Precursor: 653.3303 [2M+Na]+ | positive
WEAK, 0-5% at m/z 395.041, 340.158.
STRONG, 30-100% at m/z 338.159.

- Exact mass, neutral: 315.1695
- Assigned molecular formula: C16H21N5O2
- Assigned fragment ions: 338.159 C16H21N5NaO2+
- Instrument: Bruker timsTOF Pro 2
- Which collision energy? 20 eV
- Collision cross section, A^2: 238.6
